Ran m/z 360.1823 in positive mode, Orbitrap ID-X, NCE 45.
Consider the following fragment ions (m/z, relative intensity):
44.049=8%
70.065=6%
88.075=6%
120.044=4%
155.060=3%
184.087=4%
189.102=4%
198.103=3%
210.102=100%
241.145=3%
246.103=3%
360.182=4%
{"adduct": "[M+H]+", "formula": "C21H21N5O", "smiles": "CN(C(=O)Cc1cccnc1)C1CN(c2ccc(-c3ccccc3)nn2)C1"}
